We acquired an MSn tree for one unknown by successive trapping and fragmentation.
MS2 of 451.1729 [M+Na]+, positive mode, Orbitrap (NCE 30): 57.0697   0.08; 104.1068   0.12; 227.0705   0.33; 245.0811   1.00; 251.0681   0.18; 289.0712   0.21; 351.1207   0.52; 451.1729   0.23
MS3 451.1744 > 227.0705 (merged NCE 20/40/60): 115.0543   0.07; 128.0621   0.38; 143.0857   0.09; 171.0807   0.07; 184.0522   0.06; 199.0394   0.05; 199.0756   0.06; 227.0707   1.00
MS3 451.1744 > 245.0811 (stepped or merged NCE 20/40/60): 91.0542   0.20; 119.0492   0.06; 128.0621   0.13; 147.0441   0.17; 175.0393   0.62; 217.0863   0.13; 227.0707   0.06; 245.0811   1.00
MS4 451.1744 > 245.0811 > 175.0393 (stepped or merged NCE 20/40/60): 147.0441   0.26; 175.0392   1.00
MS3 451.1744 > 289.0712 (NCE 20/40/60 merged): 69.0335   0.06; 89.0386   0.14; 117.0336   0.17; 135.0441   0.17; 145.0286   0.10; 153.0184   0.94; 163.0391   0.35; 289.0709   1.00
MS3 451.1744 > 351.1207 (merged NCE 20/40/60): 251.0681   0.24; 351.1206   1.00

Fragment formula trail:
C24H28NaO7+ -(C10H17NaO4)-> C14H11O3+
C24H28NaO7+ -(C10H15NaO3)-> C14H13O4+ -(C4H6O)-> C10H7O3+
C24H28NaO7+ -(C9H15NaO)-> C15H13O6+
C24H28NaO7+ -(C5H8O2)-> C19H20NaO5+
What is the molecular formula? C24H28O7. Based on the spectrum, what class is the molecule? Phenylpropanoids and polyketides > Coumarins and derivatives > Pyranocoumarins. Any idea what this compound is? [8,8-dimethyl-10-(3-methylbut-2-enoyloxy)-2-oxo-9,10-dihydropyrano[2,3-f]chromen-9-yl] 3-methylbutanoate. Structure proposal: O=C(CC(C)C)OC1C(OC(=O)C=C(C)C)c2c(ccc3ccc(=O)oc23)OC1(C)C. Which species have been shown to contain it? Glehnia littoralis.
